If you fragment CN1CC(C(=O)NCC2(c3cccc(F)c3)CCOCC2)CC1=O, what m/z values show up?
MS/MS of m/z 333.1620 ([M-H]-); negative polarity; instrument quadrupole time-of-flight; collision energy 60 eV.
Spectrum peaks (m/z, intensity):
75.024 55
95.031 275
101.040 59
121.046 999
135.061 217
145.047 61
147.061 611
149.040 64
159.061 292
175.057 180
177.073 613
179.088 164
